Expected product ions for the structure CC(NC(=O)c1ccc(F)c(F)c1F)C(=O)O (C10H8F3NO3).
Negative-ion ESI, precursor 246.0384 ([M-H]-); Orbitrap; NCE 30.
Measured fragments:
m/z 41.9984, Int. 17 / m/z 113.0209, Int. 67 / m/z 114.0197, Int. 19 / m/z 131.0114, Int. 100 / m/z 138.0161, Int. 32 / m/z 155.0313, Int. 15 / m/z 167.0186, Int. 69 / m/z 182.0420, Int. 32
